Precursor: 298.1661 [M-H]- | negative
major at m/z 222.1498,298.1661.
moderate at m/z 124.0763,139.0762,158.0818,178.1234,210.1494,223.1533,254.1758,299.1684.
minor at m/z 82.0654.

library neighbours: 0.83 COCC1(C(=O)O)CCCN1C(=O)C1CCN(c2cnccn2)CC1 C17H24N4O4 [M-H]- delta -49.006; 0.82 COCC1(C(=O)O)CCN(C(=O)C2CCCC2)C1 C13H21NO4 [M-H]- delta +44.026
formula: C15H25NO5
smiles: COCC1(C(=O)O)CCN(C(=O)CCC2CCC(C)O2)C1
name: 3-(methoxymethyl)-1-[3-(5-methyloxolan-2-yl)propanoyl]pyrrolidine-3-carboxylic acid
instrument: Bruker timsTOF Pro 2
collision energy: stepped 20/40/60 eV
ccs: 186.9
